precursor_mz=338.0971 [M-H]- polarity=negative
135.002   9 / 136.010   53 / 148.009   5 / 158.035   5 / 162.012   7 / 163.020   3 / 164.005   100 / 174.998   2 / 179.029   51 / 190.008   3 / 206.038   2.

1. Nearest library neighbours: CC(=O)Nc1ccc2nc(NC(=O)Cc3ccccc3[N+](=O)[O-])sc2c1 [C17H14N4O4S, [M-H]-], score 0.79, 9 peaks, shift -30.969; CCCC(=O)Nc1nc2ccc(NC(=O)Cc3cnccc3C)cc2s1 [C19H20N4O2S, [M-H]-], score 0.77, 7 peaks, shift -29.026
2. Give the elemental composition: C18H17N3O2S
3. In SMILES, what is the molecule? c12ccc(NC(C)=O)cc1sc(NC(=O)Cc1ccc(C)cc1)n2
4. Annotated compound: N-(6-acetamido-1,3-benzothiazol-2-yl)-2-(4-methylphenyl)acetamide
5. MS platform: Bruker timsTOF Pro 2
6. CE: 60 eV
7. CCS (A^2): 190.9
